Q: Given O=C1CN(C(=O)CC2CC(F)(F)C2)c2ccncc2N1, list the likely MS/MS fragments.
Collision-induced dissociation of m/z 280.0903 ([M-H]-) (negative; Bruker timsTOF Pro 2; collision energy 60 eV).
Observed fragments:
[118.041 = 999 = C6H4N3- / 146.036 = 237 = C7H4N3O- / 134.036 = 227 = C6H4N3O- / 133.029 = 149 / 103.031 = 34 / 93.045 = 27 = C5H5N2-]
